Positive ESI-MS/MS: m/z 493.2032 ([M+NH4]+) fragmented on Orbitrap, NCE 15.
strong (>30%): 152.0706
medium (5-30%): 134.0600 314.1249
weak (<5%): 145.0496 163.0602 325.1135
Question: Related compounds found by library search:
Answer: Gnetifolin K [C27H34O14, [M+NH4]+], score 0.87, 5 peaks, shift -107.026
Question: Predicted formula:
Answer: C20H29NO12
Question: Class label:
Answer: Lipids and lipid-like molecules > Fatty Acyls > Fatty acyl glycosides
Question: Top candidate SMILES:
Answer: O1C(COC2OC(CO)C(O)C(O)C2O)C(O)C(O)C(O)C1OC(C(N)=O)c1ccccc1
